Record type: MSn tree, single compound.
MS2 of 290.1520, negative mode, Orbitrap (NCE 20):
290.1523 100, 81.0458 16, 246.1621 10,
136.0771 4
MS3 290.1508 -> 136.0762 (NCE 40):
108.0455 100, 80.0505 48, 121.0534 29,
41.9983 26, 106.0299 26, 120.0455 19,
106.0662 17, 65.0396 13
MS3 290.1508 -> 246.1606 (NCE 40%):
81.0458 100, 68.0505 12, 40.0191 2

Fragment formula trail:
C15H20N3O3- -(C7H10N2O2)-> C8H10NO-
C15H20N3O3- -(CO2)-> C14H20N3O-
Adduct	[M-H]-
Formula	C15H21N3O3
Smiles	CCn1nc(C)cc1C(=O)N1CCC2(CC1)CC2C(=O)O
